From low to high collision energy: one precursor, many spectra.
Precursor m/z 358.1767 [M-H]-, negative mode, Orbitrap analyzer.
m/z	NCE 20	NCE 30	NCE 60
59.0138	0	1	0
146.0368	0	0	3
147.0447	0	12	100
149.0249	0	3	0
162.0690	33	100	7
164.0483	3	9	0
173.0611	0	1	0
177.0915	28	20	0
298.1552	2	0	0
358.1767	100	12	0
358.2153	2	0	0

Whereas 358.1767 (C19H24N3O4-) is the most intense fragment under gentle conditions, 147.0447 (C9H7O2-) prevails under harsh ones.
- Annotate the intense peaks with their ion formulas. 177.0915 C11H13O2-; 162.0690 C10H10O2-; 147.0447 C9H7O2-
- Which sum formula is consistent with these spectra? C19H25N3O4
- 2D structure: COc1cc2c(cc1OC)C(CC(=O)O)N(Cc1cn(C)nc1C)CC2
